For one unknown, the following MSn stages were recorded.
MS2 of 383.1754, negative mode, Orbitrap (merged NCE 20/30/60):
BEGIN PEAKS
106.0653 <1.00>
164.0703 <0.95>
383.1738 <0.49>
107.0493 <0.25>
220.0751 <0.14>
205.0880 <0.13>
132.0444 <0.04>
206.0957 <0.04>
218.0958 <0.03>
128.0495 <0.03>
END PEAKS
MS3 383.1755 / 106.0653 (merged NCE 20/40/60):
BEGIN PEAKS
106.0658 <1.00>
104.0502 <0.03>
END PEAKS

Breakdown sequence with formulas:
C25H23N2O2-, minus C18H15NO2 gives C7H8N-
adduct: [M-H]-
formula: C25H24N2O2
smiles: Cc1ccc(OCC(=O)NCC(c2ccccc2)c2c[nH]c3ccccc23)cc1
